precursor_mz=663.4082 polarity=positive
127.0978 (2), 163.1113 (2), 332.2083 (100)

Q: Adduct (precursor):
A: [2M+H]+
Q: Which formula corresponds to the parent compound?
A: C17H25N5O2
Q: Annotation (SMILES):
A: CCn1cnnc1CNC(=O)NCc1ccc(OCC(C)C)cc1
Q: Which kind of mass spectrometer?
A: Bruker timsTOF Pro 2
Q: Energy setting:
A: 20 eV
Q: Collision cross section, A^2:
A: 259.8
